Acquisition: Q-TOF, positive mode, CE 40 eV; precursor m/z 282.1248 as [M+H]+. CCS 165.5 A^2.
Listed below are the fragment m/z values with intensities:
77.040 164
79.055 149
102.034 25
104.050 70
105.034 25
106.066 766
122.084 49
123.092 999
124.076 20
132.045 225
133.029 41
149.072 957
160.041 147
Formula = C16H15N3O2
Smiles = Cc1cc(C)nc(NC(=O)Cc2noc3ccccc23)c1
